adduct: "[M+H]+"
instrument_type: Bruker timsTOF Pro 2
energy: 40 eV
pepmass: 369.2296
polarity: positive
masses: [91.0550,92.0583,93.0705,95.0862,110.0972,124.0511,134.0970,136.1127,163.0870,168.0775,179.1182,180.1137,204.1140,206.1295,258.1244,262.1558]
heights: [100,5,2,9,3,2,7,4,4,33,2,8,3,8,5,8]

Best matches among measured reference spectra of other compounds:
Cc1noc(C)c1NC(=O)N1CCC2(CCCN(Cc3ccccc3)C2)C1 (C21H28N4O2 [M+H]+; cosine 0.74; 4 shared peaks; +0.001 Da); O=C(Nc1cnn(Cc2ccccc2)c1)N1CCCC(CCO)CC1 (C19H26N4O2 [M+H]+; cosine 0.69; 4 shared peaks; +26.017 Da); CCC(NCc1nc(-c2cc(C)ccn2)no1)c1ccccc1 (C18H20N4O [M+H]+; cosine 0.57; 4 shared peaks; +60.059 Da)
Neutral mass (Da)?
368.2212
Formula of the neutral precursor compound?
C21H28N4O2
Elemental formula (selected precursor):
C21H29N4O2+
Which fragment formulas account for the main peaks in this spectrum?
168.0775 C7H10N3O2+; 95.0862 C7H11+; 91.0550 C7H7+
What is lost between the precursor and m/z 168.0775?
C14H19N
Motif-indicating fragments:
91.0550 = benzyl/tropylium
Functional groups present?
amide, tertiary amine, benzene ring, piperazine
Enter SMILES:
CCc1nc(C(=O)N2CCN(Cc3ccccc3)C3(CCCCC3)C2)no1
